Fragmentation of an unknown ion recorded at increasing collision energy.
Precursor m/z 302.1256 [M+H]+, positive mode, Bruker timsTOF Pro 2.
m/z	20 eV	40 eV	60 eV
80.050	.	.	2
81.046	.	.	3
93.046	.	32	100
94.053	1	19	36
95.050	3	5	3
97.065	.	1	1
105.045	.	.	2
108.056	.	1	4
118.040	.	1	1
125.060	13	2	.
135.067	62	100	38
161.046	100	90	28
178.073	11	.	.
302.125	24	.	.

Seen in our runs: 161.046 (C7H5N4O+) tops the low-energy scan, 93.046 (C5H5N2+) tops the high-energy scan.
Main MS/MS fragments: 178.073 C7H8N5O+, 161.046 C7H5N4O+, 135.067 C6H7N4+, 125.060 C7H9O2+, 94.053 C5H6N2+, 93.046 C5H5N2+. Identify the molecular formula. C14H15N5O3. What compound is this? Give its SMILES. COCC(NC(=O)Nc1nnc2ccccn12)c1ccco1.
